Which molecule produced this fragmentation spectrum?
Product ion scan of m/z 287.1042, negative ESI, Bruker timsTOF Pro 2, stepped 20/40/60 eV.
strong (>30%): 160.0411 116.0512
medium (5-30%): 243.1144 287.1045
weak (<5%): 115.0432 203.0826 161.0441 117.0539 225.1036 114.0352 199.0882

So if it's [M-H]-, the molecule itself is 287.1042 + 1.0073 = 288.1115 Da.
Only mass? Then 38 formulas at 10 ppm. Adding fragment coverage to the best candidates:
C7H18ClFN6O3 +0.6 ppm, 94%
C8H16N8O2S -0.8 ppm, 97%
C15H16N2O4 +1.6 ppm, 98%
C9H17N6O3P +5.2 ppm, 100%
C8H13FN8O3 +7.0 ppm, 100%
Rather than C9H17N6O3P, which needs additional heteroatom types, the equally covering C15H16N2O4 is selected (+1.6 ppm, RDBE 9).
Peak-by-peak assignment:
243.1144 C14H15N2O2-, loss of carbon dioxide (CO2)
203.0826 C11H11N2O2-, loss of C4H4O2
116.0512 C8H6N-, loss of C7H9NO4
115.0432 C8H5N-, loss of C7H10NO4
Candidate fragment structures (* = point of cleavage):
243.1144 *CC1CN(C(=O)c2cccc3cc[nH]c23)CCO1
203.0826 *OCCN(*)C(=O)c1cccc2cc[nH]c12
116.0512 *c1cccc2cc[nH]c12
115.0432 *c1cccc2cc[nH]c12
Matched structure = 2-[4-(1H-indole-7-carbonyl)morpholin-2-yl]acetic acid, C15H16N2O4, O=C(O)CC1CN(C(=O)c2cccc3cc[nH]c23)CCO1
